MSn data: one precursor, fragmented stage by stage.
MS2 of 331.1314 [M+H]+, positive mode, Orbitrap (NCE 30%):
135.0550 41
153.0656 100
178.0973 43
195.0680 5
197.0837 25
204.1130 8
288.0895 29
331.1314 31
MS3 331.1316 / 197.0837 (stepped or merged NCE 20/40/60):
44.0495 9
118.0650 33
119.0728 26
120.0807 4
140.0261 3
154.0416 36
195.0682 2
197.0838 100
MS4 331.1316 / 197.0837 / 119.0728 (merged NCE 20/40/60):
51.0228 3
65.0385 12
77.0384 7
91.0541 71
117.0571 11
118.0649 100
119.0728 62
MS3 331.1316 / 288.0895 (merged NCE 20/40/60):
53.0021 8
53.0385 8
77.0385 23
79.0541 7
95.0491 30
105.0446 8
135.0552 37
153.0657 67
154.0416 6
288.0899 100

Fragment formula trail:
C17H20ClN4O+, minus C7H6N2O gives C10H14ClN2+, minus C2H5ClN gives C8H9N+
C17H20ClN4O+, minus C2H5N gives C15H15ClN3O+
1. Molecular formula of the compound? C17H19ClN4O
2. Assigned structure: O=C(c1cc(C2CC2)[nH]n1)N1CCN(c2ccc(Cl)cc2)CC1
3. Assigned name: 1-(4-CHLOROPHENYL)-4-(3-CYCLOPROPYL-1H-PYRAZOLE-5-CARBONYL)PIPERAZINE
